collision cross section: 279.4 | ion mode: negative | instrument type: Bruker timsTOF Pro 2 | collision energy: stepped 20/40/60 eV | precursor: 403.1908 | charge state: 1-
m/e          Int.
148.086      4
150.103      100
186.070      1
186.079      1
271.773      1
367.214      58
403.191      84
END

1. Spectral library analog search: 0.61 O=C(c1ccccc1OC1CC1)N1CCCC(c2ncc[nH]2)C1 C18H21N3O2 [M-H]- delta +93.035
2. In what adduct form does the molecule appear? [M+Cl]-
3. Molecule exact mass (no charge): 368.2212
4. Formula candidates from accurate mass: C21H28N4O2 (+0.5 ppm), C16H31F3N4S (-2.0 ppm), C14H33N4O5P (+6.9 ppm), C21H33FO2S (+7.8 ppm); 38 CHNOPSFCl formulas within 10 ppm
5. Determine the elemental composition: C21H28N4O2
6. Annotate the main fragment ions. 367.214 C21H27N4O2-; 150.103 C8H12N3-
7. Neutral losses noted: ClH (hydrogen chloride) to 367.214
8. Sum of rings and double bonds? 10
9. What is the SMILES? O=C(NC(CC1CCOC1)c1ccccc1)N1CCCC(c2ncc[nH]2)C1
